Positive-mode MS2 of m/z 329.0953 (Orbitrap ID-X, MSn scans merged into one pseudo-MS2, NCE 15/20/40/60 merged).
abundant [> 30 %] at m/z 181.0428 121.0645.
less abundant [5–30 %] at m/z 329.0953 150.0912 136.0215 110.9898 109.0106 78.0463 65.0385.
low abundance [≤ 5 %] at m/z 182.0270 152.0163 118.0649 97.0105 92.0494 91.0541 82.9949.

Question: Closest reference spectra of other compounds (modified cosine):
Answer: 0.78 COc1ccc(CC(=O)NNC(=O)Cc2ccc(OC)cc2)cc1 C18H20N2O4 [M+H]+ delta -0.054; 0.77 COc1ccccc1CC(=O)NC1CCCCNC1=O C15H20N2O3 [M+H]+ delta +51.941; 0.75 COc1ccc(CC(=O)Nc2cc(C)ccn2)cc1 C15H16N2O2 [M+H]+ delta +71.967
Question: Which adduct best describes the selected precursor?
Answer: [M+H]+
Question: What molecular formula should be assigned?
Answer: C17H16N2O3S
Question: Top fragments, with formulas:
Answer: 181.0428 C8H9N2OS+, 150.0912 C9H12NO+, 136.0215 C7H6NS+, 121.0645 C8H9O+, 65.0385 C5H5+
Question: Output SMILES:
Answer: COc1ccc(CC(=O)NCc2cc(-c3cccs3)on2)cc1
